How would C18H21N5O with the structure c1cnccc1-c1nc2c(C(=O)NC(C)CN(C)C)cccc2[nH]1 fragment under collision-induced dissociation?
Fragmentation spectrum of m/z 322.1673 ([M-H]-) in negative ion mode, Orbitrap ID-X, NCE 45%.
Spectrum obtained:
BEGIN PEAKS
168.0564 10 C10H6N3-
169.0642 14 C10H7N3-
193.0640 100 C12H7N3-
194.0718 53 C12H8N3-
221.0953 11
237.0774 10 C13H9N4O-
263.0927 74 C15H11N4O-
322.1656 84 C18H20N5O-
END PEAKS
